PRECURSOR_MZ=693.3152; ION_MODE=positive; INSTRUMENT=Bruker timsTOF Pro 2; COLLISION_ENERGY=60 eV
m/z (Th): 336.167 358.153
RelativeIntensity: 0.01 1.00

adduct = [2M+Na]+
formula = C20H21N3O2
fragments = 358.153 C20H21N3NaO2+
